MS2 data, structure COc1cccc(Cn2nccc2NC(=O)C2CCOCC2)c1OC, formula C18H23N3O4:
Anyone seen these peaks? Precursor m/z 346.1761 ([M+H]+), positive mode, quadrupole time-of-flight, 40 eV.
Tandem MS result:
- big peaks [above 30% of base peak]: 136.0526
- mid-size peaks [5-30%]: 151.0765 [C9H11O2+] 135.0448 [C8H7O2+] 91.0550 [C7H7+]
- small peaks [below 5%]: 121.0662 [C8H9O+] 123.0811 [C8H11O+]
CCS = 183.8
